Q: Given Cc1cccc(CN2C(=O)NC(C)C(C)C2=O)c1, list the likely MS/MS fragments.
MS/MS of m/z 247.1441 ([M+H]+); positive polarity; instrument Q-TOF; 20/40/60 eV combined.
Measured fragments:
155.0820 (rel. 21), 126.0551 (rel. 8), 105.0705 (rel. 100), 103.0547 (rel. 13), 98.0606 (rel. 7), 83.0498 (rel. 5),
79.0548 (rel. 16), 77.0392 (rel. 21)
